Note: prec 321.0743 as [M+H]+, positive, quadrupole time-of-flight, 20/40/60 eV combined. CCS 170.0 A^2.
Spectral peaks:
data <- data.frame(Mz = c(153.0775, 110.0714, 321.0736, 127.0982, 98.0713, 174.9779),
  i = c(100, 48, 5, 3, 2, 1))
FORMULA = C10H11F3N6OS
FRAGMENTS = 153.0775 C6H9N4O+, 127.0982 C5H11N4+, 110.0714 C5H8N3+
SMILES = Cc1nnc(CNC(=O)Nc2nc(C(F)(F)F)cs2)n1C
